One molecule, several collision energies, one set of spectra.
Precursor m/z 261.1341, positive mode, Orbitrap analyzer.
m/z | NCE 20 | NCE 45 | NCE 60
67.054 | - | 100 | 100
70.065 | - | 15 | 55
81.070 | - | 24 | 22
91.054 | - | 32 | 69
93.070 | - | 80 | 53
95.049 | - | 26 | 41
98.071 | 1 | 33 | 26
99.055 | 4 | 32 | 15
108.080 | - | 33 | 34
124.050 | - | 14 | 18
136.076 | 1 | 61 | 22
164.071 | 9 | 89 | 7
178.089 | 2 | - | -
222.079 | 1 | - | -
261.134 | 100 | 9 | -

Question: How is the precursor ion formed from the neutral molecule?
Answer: [M+H]+
Question: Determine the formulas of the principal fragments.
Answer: 164.071 C9H10NO2+; 136.076 C8H10NO+; 124.050 C5H6N3O+; 108.080 C7H10N+; 98.071 C4H8N3+
Question: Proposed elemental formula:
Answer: C13H16N4O2
Question: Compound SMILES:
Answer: CC(C)c1cc(C(=O)Nc2ccnn2C)cc(=O)[nH]1
